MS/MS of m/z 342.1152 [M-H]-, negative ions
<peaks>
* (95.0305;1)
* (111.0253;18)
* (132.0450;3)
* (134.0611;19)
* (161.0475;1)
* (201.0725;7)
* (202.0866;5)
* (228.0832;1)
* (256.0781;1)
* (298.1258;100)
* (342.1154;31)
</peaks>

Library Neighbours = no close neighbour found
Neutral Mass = 343.1220
Formula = C19H18FNO4
Precursor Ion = C19H17FNO4-
Fragments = 298.1258 C18H17FNO2-; 202.0866 C12H12NO2-; 201.0725 C13H10FO-; 134.0611 C8H8NO-; 111.0253 C6H4FO-
Neutral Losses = CO2 (carbon dioxide) to 298.1258
Groups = carboxylic acid; amide; benzene ring; aryl fluoride
Smiles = Cc1cc(CNC(=O)C2(C(=O)O)CC2)ccc1Oc1ccc(F)cc1
Instrument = Bruker timsTOF Pro 2
Collision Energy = stepped 20/40/60 eV
Ccs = 192.8
